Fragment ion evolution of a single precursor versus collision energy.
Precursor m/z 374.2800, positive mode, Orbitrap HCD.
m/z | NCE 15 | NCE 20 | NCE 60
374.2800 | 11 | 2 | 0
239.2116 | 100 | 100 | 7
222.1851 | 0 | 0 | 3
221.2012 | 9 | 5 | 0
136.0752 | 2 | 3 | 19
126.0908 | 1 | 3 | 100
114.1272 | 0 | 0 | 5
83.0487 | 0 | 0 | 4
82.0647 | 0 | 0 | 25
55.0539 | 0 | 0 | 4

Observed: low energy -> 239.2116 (C14H27N2O+) base peak; high energy -> 126.0908 (C7H12NO+) base peak.
1. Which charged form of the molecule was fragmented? [M+H]+
2. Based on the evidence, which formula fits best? C22H35N3O2
3. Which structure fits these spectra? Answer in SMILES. Cc1[nH]c(C(=O)N2CCC(CC(=O)NC3CCCCCC3)CC2)c(C)c1C
4. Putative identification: N-cycloheptyl-2-[1-(3,4,5-trimethyl-1H-pyrrole-2-carbonyl)piperidin-4-yl]acetamide
